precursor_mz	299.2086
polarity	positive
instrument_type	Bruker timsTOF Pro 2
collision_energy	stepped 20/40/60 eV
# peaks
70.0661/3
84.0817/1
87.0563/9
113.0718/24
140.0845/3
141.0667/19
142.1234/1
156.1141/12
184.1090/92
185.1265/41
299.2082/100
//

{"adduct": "[M+H]+", "neutral_mass": "298.2005", "precursor_ion": "C14H27N4O3+", "fragments": "184.1090 C8H14N3O2+, 156.1141 C7H14N3O+, 141.0667 C6H9N2O2+, 113.0718 C5H9N2O+, 87.0563 C3H7N2O+", "formula": "C14H26N4O3", "rdbe": "4", "groups": "lactam; tertiary amine; urea; piperazine; morpholine", "smiles": "CC1C(=O)NCCN1C(=O)NCCN1CCOC(C)(C)C1", "name": "N-[2-(2,2-dimethylmorpholin-4-yl)ethyl]-2-methyl-3-oxopiperazine-1-carboxamide"}
